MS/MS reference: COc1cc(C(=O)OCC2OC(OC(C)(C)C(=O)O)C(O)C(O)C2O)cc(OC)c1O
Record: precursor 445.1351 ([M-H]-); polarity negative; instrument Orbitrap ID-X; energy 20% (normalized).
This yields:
Masse 44.9979, Int. 3; Masse 103.0400, Int. 6; Masse 197.0450, Int. 35; Masse 239.0553, Int. 15; Masse 265.0916, Int. 20; Masse 299.0755, Int. 10; Masse 341.0854, Int. 5; Masse 445.1330, Int. 100
